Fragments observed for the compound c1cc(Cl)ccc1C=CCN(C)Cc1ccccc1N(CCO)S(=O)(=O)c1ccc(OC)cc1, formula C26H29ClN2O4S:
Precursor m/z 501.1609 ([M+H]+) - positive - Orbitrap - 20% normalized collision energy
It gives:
{(132.0808, 5);(148.0757, 3);(151.0309, 100);(177.1025, 7);(178.1103, 4);(179.1180, 11);(180.0577, 18);(320.0957, 2);(349.1213, 5);(501.1602, 56)}
